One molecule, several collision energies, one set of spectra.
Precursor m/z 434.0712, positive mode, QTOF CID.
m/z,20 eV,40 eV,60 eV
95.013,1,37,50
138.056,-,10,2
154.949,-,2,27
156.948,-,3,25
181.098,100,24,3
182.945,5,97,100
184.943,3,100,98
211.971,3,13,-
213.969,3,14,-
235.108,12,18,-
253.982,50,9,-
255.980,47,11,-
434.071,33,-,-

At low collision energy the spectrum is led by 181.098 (C9H13N2O2+); at high energy, 182.945 (C7H4BrO+) takes over.
By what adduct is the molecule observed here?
[M+H]+
Formula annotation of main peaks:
253.982 C10H9BrNO2+; 235.108 C12H15N2O3+; 211.971 C8H7BrNO+; 182.945 C7H4BrO+; 181.098 C9H13N2O2+; 154.949 C6H4Br+; 95.013 C5H3O2+
Neutral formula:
C19H20BrN3O4
Molecule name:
4-bromo-N-{3-[4-(furan-3-carbonyl)piperazin-1-yl]-3-oxopropyl}benzamide
Proposed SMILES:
c1cc(C(=O)NCCC(=O)N2CCN(C(=O)c3ccoc3)CC2)ccc1Br
